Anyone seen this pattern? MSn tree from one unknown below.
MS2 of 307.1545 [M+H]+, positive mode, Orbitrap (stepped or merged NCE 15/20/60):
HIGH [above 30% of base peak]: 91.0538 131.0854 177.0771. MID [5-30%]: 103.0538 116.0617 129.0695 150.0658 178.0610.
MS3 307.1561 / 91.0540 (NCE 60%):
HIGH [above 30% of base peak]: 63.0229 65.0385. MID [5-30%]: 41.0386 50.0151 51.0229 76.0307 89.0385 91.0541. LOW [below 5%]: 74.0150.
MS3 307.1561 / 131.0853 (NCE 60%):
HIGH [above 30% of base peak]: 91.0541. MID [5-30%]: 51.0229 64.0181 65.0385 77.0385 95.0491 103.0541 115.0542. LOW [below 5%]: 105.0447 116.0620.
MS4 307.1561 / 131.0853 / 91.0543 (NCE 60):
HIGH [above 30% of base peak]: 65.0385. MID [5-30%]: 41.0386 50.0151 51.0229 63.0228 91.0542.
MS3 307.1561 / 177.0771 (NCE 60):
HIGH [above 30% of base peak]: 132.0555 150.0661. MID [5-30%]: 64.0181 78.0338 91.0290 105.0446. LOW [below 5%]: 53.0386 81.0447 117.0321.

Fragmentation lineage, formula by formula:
C18H19N4O+, minus C11H12N4O gives C7H7+
C18H19N4O+, minus C8H8N4O gives C10H11+, minus C3H4 gives C7H7+
C18H19N4O+, minus C10H10 gives C8H9N4O+
{"formula": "C18H18N4O", "smiles": "Cn1cnc2c(C(=O)NC3(c4ccccc4)CCC3)ccnc21"}
